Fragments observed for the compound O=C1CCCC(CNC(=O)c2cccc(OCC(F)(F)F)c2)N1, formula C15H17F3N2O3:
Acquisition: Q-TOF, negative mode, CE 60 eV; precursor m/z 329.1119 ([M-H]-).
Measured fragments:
big peaks [above 30% of base peak] at m/z 92.026 [C6H4O-], 135.025 [C8H4FO-], 79.000 [C2HF2O-], 148.040 [C8H6NO2-].
mid-size peaks [5-30%] at m/z 115.020, 155.030, 148.045, 87.024 [C7H3-].
small peaks [below 5%] at m/z 155.034, 106.041 [C7H6O-], 175.035.
CCS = 180.9
